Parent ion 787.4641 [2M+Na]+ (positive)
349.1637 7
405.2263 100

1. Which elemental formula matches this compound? C22H30N4O2
2. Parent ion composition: C44H60N8NaO4+
3. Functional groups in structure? amide, benzene ring, piperidine, pyrazole
4. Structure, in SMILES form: CC(C)(C)n1nccc1C(=O)NC(Cc1ccccc1)C(=O)N1CCCCC1
5. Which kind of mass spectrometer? Bruker timsTOF Pro 2
6. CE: 40 eV
7. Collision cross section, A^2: 283.0
